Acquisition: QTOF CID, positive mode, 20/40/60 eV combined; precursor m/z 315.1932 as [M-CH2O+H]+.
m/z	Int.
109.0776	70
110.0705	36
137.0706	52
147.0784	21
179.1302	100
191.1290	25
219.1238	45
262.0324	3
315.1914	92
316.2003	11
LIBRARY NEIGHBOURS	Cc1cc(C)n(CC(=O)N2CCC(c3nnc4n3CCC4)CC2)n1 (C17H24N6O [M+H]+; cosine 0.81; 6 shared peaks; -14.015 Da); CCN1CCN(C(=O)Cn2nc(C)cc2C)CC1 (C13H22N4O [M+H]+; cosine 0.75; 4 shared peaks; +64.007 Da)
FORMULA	C17H24N6O2
FRAGMENTS	179.1302 C9H15N4+; 137.0706 C7H9N2O+; 109.0776 C6H9N2+
RDBE	9
GROUPS	amide; methoxy; pyrrolidine; pyrazole
SMILES	COC1CC(c2nc(C3CC3)n[nH]2)N(C(=O)Cn2nc(C)cc2C)C1
